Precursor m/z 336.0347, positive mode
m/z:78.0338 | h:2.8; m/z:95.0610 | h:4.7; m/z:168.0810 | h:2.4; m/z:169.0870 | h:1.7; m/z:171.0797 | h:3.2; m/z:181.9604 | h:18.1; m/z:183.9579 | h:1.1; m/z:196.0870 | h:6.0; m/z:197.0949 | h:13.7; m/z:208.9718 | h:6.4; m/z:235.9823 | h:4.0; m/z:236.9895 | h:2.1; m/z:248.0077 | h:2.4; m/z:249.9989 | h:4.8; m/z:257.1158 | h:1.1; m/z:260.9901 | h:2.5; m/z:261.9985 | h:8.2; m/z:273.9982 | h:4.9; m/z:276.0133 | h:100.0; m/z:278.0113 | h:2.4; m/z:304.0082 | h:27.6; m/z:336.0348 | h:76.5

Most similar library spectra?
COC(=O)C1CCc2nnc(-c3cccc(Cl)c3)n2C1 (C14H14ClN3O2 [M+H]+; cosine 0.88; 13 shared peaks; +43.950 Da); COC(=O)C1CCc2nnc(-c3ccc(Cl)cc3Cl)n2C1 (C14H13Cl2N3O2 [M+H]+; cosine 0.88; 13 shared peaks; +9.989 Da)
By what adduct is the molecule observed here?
[M+H]+
If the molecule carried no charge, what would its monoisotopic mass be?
335.0269
Molecular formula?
C14H14BrN3O2
Loss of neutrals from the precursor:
CH4O (methanol) to 304.0082
Inferred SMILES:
COC(=O)C1CCc2nnc(-c3cccc(Br)c3)n2C1
Instrument:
Bruker timsTOF Pro 2
Energy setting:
40 eV
CCS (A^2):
167.9
